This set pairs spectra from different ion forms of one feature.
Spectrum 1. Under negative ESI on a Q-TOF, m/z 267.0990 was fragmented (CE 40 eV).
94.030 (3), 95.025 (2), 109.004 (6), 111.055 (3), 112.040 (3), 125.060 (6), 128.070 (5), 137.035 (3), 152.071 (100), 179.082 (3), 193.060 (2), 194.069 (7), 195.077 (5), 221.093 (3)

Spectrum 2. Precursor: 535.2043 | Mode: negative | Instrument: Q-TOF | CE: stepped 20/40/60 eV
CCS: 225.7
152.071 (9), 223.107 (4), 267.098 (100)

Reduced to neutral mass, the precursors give 268.1063 from 267.0990 as [M-H]-; 268.1058 from 535.2043 as [2M-H]-.
MolecularFormula: C12H16N2O5. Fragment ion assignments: from the [M-H]- precursor, 195.077 C9H11N2O3-, 194.069 C9H10N2O3-, 152.071 C8H10NO2-, 109.004 C4HN2O2-, 94.030 C5H4NO-. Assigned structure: CC(NC(=O)c1coc(C2CCOCC2)n1)C(=O)O.
